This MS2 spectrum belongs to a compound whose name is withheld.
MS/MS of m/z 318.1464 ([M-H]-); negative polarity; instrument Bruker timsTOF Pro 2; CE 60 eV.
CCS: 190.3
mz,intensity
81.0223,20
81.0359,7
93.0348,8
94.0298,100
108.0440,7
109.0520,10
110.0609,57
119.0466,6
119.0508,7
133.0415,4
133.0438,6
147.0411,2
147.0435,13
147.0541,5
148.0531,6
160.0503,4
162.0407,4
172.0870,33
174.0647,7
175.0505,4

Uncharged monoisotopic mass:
319.1532
Elemental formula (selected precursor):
C16H20N3O4-
Which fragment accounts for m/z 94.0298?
C5H4NO-
Which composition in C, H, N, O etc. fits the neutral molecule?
C16H21N3O4
Substructure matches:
carboxylic acid; amide; furan; pyrazole
Annotated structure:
O=C(O)c1cc(CNC(=O)c2c(C)nn(CCC)c2C)oc1C
